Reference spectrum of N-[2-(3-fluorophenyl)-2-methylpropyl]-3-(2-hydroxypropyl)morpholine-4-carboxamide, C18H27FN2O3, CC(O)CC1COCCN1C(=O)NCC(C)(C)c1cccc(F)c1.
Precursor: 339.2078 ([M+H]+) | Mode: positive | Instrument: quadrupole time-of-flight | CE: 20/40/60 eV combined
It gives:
m/e, I(rel), assignment
146.1188, 1000, C7H16NO2+
86.0605, 663, C4H8NO+
339.2087, 147, C18H28FN2O3+
128.1080, 112, C7H14NO+
321.1980, 76, C18H26FN2O2+
104.0715, 63, 
109.0457, 63, C7H6F+
130.0509, 50, 
98.0974, 28, C6H12N+
